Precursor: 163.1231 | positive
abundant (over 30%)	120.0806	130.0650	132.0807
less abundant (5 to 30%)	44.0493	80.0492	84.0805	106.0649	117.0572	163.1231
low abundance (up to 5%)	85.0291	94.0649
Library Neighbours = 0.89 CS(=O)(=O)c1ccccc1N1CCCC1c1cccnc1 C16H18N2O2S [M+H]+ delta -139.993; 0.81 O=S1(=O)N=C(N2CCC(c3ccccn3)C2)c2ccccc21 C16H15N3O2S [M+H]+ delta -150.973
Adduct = [M+H]+
Neutral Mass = 162.1157
Candidate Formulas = C10H14N2 (+0.8 ppm)
Formula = C10H14N2
Fragments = 132.0807 C9H10N+, 130.0650 C9H8N+, 120.0806 C8H10N+, 117.0572 C8H7N+, 106.0649 C7H8N+, 84.0805 C5H10N+, 80.0492 C5H6N+, 44.0493 C2H6N+
Np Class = Alkaloids > Nicotinic acid alkaloids > Pyridine alkaloids
Smiles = CNCCC=Cc1cccnc1
Name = Metanicotine
Reported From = Duboisia hopwoodii
Instrument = Orbitrap ID-X
Collision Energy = NCE 20
